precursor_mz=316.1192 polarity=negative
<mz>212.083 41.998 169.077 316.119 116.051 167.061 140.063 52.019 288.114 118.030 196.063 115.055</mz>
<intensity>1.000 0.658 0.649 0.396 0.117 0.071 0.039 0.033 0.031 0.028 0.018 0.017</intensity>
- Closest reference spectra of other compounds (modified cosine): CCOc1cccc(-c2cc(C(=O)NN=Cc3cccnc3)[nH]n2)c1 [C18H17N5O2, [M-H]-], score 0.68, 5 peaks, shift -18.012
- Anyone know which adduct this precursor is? [M-H]-
- Computed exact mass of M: 317.1277
- Formulas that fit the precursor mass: C8H21FN5O5P (+0.1 ppm), C12H22F3NO3S (-2.4 ppm), C9H23N3O7S (+2.5 ppm), C18H15N5O (-3.7 ppm), C10H22ClF2N5S (+3.9 ppm); 21 CHNOPSFCl formulas within 5 ppm
- Provide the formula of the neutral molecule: C18H15N5O
- For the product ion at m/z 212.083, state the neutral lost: C6H4N2
- Which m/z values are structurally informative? 41.998 = cyanate
- Proposed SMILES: O=C(NN=Cc1cccnc1)c1[nH]nc2c1CCc1ccccc1-2
- Compound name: N'-(3-pyridinylmethylene)-4,5-dihydro-1H-benzo[g]indazole-3-carbohydrazide
- Instrument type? Orbitrap ID-X, MSn scans merged into one pseudo-MS2
- Collision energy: NCE 20/30/40/60 merged
